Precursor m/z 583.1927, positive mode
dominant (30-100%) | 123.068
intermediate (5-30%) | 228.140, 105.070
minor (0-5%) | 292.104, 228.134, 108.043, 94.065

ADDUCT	[2M+H]+
FORMULA	C15H17NO3S
FRAGMENTS	123.068 C7H9NO+, 105.070 C8H9+
SMILES	Cc1cccc(CS(=O)(=O)Cc2ccn(C)c(=O)c2)c1
NAME	1-methyl-4-{[(3-methylphenyl)methanesulfonyl]methyl}-1,2-dihydropyridin-2-one
INSTRUMENT	Bruker timsTOF Pro 2
COLLISION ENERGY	60 eV
CCS	229.0
